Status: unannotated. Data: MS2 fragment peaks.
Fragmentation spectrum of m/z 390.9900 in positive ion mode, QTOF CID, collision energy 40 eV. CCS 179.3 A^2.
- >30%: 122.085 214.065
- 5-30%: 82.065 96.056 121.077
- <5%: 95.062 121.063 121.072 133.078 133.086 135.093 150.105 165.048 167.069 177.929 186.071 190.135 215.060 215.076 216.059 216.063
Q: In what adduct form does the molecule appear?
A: [M+H]+
Q: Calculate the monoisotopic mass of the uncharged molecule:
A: 389.9820
Q: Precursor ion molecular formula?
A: C12H16BrN4O2S2+
Q: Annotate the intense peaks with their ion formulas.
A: 214.065 C8H12N3O2S+, 122.085 C7H10N2+, 121.077 C7H9N2+, 82.065 C5H8N+
Q: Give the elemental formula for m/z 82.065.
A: C5H8N+
Q: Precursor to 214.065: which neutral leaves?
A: C4H4BrNS
Q: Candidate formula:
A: C12H15BrN4O2S2
Q: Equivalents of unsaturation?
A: 7
Q: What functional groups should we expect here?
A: sulfonamide; imidazole; thiazole; aryl bromide
Q: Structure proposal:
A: Cc1nc(S(=O)(=O)NCC2CCc3nccn3C2)sc1Br
